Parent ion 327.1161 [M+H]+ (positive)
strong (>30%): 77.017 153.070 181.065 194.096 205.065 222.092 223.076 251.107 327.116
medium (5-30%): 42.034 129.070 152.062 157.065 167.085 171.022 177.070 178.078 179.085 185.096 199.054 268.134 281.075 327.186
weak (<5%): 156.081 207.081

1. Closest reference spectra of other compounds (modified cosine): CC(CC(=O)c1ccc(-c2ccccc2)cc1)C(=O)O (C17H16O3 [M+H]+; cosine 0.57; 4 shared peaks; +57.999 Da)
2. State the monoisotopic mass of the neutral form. 326.1089
3. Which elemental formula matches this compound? C18H18N2O2S
4. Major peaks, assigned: 251.107 C17H15O2+, 223.076 C15H11O2+, 222.092 C15H12NO+, 205.065 C15H9O+, 77.017 CH5N2S+
5. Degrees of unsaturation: 11
6. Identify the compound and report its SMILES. CCOC(=O)C1=C(C)NC(=S)NC1c1ccc2ccccc2c1
7. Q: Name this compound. ethyl 6-methyl-4-(2-naphthyl)-2-thioxo-1,2,3,4-tetrahydro-5-pyrimidinecarboxylate
8. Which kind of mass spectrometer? Orbitrap ID-X
9. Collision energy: merged NCE 20/30/60
